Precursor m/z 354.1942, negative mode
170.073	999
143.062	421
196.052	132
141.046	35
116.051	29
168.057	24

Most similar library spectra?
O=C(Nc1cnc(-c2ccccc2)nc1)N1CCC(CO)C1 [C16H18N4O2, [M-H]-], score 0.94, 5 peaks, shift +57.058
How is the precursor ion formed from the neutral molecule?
[M-H]-
Which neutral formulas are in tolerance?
C19H25N5O2 (+1.8 ppm), C16H31F2NO3S (+6.2 ppm), C17H35Cl2NO2 (-8.5 ppm); 34 CHNOPSFCl formulas within 10 ppm
Determine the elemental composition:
C19H25N5O2
What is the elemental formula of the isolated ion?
C19H24N5O2-
Peak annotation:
196.052 C11H6N3O-; 170.073 C10H8N3-
Proposed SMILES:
CC(O)CN1CCN(C(=O)Nc2cnc(-c3ccccc3)nc2)C(C)C1
MS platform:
Bruker timsTOF Pro 2
Which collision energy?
60 eV
Collision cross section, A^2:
197.6
